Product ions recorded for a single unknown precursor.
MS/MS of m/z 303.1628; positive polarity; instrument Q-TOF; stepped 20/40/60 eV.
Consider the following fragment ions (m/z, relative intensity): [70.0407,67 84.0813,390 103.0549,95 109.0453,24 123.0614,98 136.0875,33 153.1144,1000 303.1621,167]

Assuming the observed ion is [M+H]+, M is 303.1628 - 1.0073 = 302.1555 Da.
22 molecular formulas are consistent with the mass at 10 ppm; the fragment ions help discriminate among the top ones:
C13H20F2N4O2 +0.3 ppm, 100%
C14H24FN2O2P -1.4 ppm, 100%
C16H19FN4O +4.1 ppm, 100%
C9H16F2N10 +9.2 ppm, 100%
The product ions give C16H19FN4O and C9H16F2N10 the same support; formula: C16H19FN4O (+4.1 ppm, RDBE 9).
Key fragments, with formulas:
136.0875 C7H10N3+, loss of C9H10FNO
123.0614 C8H8F+, loss of C8H12N4O
84.0813 C5H10N+, loss of C11H10FN3O; tetrahydropyridinium (piperidine type)
70.0407 C2H4N3+, loss of C14H16FNO
Candidate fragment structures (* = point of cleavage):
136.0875 *CCCCC(*)c1nc[nH]n1
123.0614 *CCc1cccc(F)c1
84.0813 *C1CCCCN1*
70.0407 *c1nc[nH]n1
Compound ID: 3-(3-fluorophenyl)-1-[2-(1H-1,2,4-triazol-3-yl)piperidin-1-yl]propan-1-one; molecular formula C16H19FN4O; SMILES O=C(CCc1cccc(F)c1)N1CCCCC1c1nc[nH]n1
